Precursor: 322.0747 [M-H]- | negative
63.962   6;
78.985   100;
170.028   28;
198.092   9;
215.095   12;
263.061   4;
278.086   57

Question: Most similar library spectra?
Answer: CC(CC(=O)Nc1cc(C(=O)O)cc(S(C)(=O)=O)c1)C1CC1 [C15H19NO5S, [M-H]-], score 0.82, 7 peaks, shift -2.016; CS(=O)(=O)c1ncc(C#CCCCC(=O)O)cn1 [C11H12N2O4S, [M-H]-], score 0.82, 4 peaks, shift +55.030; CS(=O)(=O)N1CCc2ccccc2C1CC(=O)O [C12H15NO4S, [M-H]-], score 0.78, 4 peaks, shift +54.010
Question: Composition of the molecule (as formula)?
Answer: C15H17NO5S
Question: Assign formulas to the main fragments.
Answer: 278.086 C14H16NO3S-; 170.028 C7H8NO2S-; 78.985 CH3O2S-
Question: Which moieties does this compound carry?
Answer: carboxylic acid; amide; sulfone; benzene ring
Question: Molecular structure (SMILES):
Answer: c1(S(C)(=O)=O)cc(NC(=O)CC2C=CCC2)cc(C(=O)O)c1
Question: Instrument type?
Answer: Orbitrap ID-X
Question: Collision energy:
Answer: 30% (normalized)
